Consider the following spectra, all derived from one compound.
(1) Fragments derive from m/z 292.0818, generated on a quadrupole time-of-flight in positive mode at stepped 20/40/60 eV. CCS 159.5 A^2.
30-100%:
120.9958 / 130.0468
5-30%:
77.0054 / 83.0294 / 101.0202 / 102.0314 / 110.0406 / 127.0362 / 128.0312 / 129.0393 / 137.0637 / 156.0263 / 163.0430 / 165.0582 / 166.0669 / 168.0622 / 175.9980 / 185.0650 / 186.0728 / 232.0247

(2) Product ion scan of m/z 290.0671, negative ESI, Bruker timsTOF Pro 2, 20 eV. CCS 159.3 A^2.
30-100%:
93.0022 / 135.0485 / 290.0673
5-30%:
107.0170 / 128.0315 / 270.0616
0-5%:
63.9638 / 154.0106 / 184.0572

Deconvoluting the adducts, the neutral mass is 291.0745 from 292.0818 as [M+H]+; 291.0744 from 290.0671 as [M-H]-.
1. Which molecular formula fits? C12H15F2NO3S
2. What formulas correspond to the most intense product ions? from the [M+H]+ precursor, 186.0728 C9H10F2NO+, 163.0430 C6H11O3S+, 130.0468 C6H6F2N+, 120.9958 C3H5O3S+, 110.0406 C6H5FN+
3. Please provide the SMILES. CC(C)S(=O)(=O)C(C)C(=O)Nc1cc(F)ccc1F
